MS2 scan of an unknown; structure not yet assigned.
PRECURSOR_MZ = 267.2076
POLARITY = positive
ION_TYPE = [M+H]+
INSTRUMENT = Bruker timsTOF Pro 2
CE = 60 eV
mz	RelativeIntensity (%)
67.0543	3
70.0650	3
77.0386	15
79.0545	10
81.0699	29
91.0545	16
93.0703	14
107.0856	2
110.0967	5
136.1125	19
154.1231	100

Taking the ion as [M+H]+, the neutral mass is 267.2076 - 1.0073 = 266.2003 Da.
Of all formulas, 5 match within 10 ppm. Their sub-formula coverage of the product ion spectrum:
C8H26N8S +0.8 ppm, 1%
C15H26N2O2 +3.4 ppm, 100%
C10H27ClN6 +6.6 ppm, 0%
C8H23FN8O +9.2 ppm, 10%
Taking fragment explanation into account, C15H26N2O2 ranks highest (+3.4 ppm; RDBE 4).
Product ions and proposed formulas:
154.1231 C9H16NO+, loss of C6H11NO
136.1125 C9H14N+, loss of C6H13NO2
110.0967 C7H12N+, loss of C8H15NO2
93.0703 C7H9+, loss of C8H18N2O2
91.0545 C7H7+, loss of C8H20N2O2
81.0699 C6H9+, loss of C9H18N2O2
79.0545 C6H7+, loss of C9H20N2O2
77.0386 C6H5+, loss of C9H22N2O2
67.0543 C5H7+, loss of C10H20N2O2
Pieces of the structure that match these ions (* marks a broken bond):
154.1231 *C(C)N1CC2CCC(O)C2C1
136.1125 *C1CCC2CN(C(*)C)CC12
110.0967 *C1CCC2CN(*)CC12
67.0543 *C1CCCC1
All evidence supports C15H26N2O2 with the connectivity CC(C(=O)NC1CCCC1)N1CC2CCC(O)C2C1.
